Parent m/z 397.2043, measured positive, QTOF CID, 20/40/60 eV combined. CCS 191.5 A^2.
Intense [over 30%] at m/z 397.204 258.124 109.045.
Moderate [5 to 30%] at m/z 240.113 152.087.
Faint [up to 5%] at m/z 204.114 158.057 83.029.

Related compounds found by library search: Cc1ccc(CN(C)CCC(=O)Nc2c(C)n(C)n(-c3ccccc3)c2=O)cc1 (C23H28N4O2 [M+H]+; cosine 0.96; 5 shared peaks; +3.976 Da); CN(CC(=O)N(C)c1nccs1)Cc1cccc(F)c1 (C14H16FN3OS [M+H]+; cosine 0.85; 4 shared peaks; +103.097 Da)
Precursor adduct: [M+H]+
Provide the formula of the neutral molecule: C22H25FN4O2
Substructure-indicative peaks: 109.045 = fluorobenzyl
Which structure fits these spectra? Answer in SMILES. Cc1c(NC(=O)CCN(C)Cc2ccc(F)cc2)c(=O)n(-c2ccccc2)n1C
